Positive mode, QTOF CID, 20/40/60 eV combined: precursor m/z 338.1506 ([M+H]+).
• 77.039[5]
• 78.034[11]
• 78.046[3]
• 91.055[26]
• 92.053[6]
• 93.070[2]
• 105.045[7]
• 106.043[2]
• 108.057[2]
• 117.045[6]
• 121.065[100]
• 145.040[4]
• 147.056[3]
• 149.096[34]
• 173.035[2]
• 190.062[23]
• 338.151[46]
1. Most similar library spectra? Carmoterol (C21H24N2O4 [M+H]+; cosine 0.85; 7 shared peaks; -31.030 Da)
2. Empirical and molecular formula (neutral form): C19H19N3O3
3. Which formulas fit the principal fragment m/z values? 190.062 C9H8N3O2+; 149.096 C10H13O+; 121.065 C8H9O+; 117.045 C7H5N2+; 105.045 C6H5N2+; 91.055 C7H7+; 78.034 C5H4N+; 77.039 C6H5+
4. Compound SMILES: c1ccnc(-c2cc(C(=O)NC(C)Cc3cccc(OC)c3)on2)c1
